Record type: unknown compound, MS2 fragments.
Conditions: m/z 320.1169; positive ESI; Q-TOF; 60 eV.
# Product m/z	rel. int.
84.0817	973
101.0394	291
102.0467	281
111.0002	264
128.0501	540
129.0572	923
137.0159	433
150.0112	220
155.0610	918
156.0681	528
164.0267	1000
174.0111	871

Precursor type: [M+H]+. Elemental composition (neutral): C16H18ClN3O2. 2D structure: CC1(C(=O)O)CCN(Cc2c[nH]nc2-c2cccc(Cl)c2)C1. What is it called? 1-{[3-(3-chlorophenyl)-1H-pyrazol-4-yl]methyl}-3-methylpyrrolidine-3-carboxylic acid.
